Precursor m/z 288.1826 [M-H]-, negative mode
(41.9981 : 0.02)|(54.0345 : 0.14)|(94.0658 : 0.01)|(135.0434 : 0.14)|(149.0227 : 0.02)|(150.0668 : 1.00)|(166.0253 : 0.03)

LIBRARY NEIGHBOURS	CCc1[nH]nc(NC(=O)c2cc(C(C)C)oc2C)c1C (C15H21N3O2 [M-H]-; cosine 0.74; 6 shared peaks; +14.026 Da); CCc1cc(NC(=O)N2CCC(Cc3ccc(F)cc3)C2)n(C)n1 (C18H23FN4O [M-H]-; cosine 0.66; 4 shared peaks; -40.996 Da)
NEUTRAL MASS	289.1903
FORMULA	C15H23N5O
PRECURSOR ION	C15H22N5O-
FRAGMENTS	150.0668 C7H8N3O-; 135.0434 C6H5N3O-
SMILES	c1(C(C)(C)C)cc(C(=O)Nc2n[nH]c(CC)c2C)n(C)n1
INSTRUMENT	Orbitrap ID-X
COLLISION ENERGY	NCE 60
